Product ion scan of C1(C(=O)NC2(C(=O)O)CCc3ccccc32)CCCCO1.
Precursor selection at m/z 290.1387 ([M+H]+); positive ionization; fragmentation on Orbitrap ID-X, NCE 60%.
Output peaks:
Major (above 30% of base peak)	115.054 [C9H7+]; 85.064 [C5H9O+]; 133.065 [C9H9O+]
Moderate (5-30%)	117.070 [C9H9+]; 105.070 [C8H9+]; 67.054 [C5H7+]; 57.070 [C4H9+]; 91.054 [C7H7+]
Minor (below 5%)	43.018 [C2H3O+]; 132.081 [C9H10N+]; 55.018 [C3H3O+]; 79.054 [C6H7+]
